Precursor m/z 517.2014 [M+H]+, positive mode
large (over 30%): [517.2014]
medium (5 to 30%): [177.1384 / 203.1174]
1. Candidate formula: C27H28N6O3S
2. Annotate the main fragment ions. 203.1174 C12H15N2O+, 177.1384 C11H17N2+
3. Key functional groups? amide, tertiary amine, aniline nitrogen, sulfonamide, benzene ring, piperazine, pyrazole
4. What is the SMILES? CN1CCN(c2ccc(C(=O)Nc3cc(-c4cccc(NS(=O)(=O)c5ccccc5)c4)[nH]n3)cc2)CC1
5. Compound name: bpr1j-097
6. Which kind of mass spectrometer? Orbitrap ID-X
7. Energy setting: NCE 15
